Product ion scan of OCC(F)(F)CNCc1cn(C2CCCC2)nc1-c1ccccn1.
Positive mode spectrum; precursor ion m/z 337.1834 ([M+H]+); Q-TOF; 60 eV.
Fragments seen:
abundant [30-100%]:
130.0657; 158.0720
less abundant [5-30%]:
77.0393; 103.0546; 226.1344
low abundance [0-5%]:
78.0341; 104.0498; 128.0499
CCS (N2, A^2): 180.2
